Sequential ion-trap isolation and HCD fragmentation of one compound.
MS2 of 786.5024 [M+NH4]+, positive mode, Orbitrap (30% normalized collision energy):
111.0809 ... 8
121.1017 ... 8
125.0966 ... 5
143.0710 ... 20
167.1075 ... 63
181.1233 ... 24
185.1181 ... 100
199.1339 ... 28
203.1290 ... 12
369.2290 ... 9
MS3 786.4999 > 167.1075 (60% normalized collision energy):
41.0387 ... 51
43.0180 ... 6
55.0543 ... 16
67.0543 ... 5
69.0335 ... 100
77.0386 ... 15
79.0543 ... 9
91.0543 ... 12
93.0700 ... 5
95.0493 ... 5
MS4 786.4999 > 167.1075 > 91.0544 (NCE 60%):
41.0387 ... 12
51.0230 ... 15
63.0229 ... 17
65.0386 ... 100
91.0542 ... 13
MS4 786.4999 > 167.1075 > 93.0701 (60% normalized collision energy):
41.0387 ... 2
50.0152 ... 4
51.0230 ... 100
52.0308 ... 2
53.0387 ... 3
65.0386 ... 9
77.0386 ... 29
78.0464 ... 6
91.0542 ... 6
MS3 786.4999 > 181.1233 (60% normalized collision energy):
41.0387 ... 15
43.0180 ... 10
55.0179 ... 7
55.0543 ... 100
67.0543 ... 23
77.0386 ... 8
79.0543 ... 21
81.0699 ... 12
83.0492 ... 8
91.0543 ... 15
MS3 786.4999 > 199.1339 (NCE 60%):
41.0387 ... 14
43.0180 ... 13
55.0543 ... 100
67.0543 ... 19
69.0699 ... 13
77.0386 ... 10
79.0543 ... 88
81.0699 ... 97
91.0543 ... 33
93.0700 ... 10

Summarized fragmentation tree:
C41H72NO13+ -(C31H57NO11)-> C10H15O2+ -(C3H8O2)-> C7H7+
C41H72NO13+ -(C31H57NO11)-> C10H15O2+ -(C3H6O2)-> C7H9+
C41H72NO13+ -(C30H55NO11)-> C11H17O2+
C41H72NO13+ -(C30H53NO10)-> C11H19O3+
1. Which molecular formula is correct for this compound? C41H68O13
2. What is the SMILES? CCC(O)CC1CCC(C(C)C(=O)OC(C)CC2CCC(C(C)C(=O)OC(C)CC3CCC(C(C)C(=O)OC(C)CC4CCC(C(C)C(=O)O)O4)O3)O2)O1
